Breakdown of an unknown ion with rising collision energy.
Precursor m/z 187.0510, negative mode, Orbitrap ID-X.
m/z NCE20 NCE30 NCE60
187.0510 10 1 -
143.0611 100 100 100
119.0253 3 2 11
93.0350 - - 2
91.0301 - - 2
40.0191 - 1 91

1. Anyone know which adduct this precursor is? [M-H]-
2. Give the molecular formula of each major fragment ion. 143.0611 C9H7N2-
3. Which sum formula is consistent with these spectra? C10H8N2O2
4. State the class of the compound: Organoheterocyclic compounds > Azoles
5. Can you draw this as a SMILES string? OC(=O)c1cnc(-c2ccccc2)[nH]1
